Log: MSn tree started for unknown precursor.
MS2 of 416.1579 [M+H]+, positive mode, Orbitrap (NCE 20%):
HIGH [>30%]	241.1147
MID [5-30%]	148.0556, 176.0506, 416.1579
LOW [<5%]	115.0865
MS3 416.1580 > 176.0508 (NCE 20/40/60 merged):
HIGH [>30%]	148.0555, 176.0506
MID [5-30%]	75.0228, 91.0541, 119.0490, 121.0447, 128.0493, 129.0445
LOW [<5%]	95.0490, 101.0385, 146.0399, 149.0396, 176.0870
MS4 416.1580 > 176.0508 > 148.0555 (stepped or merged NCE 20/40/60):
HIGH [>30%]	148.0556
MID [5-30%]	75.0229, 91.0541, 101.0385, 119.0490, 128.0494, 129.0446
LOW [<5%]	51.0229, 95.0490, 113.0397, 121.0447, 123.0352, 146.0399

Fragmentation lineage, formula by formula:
C22H21F3N3O2+ -(C12H14F2N2O)-> C10H7FNO+ -(CO)-> C9H7FN+
Question: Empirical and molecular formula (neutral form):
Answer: C22H20F3N3O2
Question: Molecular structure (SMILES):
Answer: c1(F)ccc2[nH]cc(CC(=O)NC3CCCN(Cc4ccc(F)cc4F)C3=O)c2c1
